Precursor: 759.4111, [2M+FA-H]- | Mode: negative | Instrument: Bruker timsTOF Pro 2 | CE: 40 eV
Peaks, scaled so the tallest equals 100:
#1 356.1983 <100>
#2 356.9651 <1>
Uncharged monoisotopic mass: 357.2052
Identify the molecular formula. C20H27N3O3
Precursor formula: C41H55N6O8-
Major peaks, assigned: 356.1983 C20H26N3O3-
